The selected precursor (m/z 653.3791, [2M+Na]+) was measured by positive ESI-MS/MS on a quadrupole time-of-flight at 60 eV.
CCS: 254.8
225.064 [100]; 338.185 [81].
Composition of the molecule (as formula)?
C18H25N3O2
Which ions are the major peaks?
225.064 C11H10N2NaO2+
Which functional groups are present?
lactam, urea, benzene ring, piperidine
Predicted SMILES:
CCC1CCCCN1C(=O)NC1CCN(c2ccccc2)C1=O
